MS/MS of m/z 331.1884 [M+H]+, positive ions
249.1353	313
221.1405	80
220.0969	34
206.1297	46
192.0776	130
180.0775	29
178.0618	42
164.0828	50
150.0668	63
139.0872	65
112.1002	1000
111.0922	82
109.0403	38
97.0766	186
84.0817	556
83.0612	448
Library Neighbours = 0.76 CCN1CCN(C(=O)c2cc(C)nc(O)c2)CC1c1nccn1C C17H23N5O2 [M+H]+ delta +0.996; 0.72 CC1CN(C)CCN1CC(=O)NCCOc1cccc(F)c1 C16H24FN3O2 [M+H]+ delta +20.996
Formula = C16H22N6O2
Fragments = 249.1353 C12H17N4O2+, 221.1405 C11H17N4O+, 192.0776 C9H10N3O2+, 112.1002 C6H12N2+, 111.0922 C6H11N2+, 97.0766 C5H9N2+, 84.0817 C5H10N+, 83.0612 C4H7N2+
Smiles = CCN1CCN(C(=O)c2cc(C)nc(O)n2)CC1c1nccn1C
Instrument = Bruker timsTOF Pro 2
Collision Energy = 40 eV
Ccs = 174.1
